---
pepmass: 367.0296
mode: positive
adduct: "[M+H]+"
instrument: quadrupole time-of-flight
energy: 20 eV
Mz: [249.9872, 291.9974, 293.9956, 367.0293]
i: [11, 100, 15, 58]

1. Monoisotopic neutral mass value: 366.0215
2. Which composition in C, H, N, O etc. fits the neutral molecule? C15H15BrN2O4
3. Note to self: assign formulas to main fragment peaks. 291.9974 C13H11BrNO2+, 249.9872 C11H9BrNO+
4. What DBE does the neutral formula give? 9
5. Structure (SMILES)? Cc1nc(CCC(=O)NCC(=O)O)oc1-c1ccc(Br)cc1
